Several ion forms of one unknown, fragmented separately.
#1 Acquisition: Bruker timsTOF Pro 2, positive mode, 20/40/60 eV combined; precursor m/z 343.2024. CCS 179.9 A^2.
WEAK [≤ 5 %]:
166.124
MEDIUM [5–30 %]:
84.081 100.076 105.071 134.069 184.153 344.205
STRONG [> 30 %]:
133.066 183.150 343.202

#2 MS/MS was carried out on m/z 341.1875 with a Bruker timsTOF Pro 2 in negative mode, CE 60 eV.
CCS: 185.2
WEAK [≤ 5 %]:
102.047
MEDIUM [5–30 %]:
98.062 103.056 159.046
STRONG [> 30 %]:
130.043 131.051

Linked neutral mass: 342.1951 from 343.2024 as [M+H]+, 342.1948 from 341.1875 as [M-H]-
1. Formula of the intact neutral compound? C20H26N2O3
2. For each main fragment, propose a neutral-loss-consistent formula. from the [M-H]- precursor, 159.046 C10H7O2-, 131.051 C9H7O-, 130.043 C9H6O-, 103.056 C8H7-, 98.062 C5H8NO-
3. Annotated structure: O=C(C1CCc2cccc(O)c21)N1CCC(N2CCCCC2=O)CC1
